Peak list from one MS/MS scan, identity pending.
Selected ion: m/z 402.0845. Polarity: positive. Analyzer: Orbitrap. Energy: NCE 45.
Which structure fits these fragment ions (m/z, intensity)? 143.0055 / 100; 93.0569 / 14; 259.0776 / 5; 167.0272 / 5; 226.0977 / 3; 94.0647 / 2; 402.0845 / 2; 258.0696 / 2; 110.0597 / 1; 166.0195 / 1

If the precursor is [M+H]+, then M = 402.0845 - 1.0073 = 401.0772 Da.
Tolerance 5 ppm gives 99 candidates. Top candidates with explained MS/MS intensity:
C11H20ClN5O7S +0.1 ppm, 100%
C15H20ClF3NO4P +0.4 ppm, 100%
C15H14F3N5O3S +0.7 ppm, 100%
C20H17ClFN3OS +1.8 ppm, 100%
C18H16FN5OS2 -2.0 ppm, 100%
Candidates C20H17ClFN3OS and C11H20ClN5O7S explain the spectrum equally; C20H17ClFN3OS is correct (+1.8 ppm, RDBE 13).
Fragment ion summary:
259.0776 C13H13N3OS+, loss of C7H5ClF
226.0977 C13H12N3O+, loss of C7H6ClFS
167.0272 C7H7N2OS+, loss of C13H11ClFN
143.0055 C7H5ClF+, loss of C13H13N3OS
93.0569 C6H7N+, loss of C14H11ClFN2OS
Annotated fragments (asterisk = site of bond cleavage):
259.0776 *Sc1nc(=O)n(Cc2ccccn2)c2c1CCC2
226.0977 *c1nc(=O)n(Cc2ccccn2)c2c1CCC2
167.0272 *Sc1nc(=O)n(*)c2c1CCC2
143.0055 *Cc1c(F)cccc1Cl
Spectrum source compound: n1(Cc2ccccn2)c2c(c(SCc3c(F)cccc3Cl)nc1=O)CCC2, C20H17ClFN3OS.
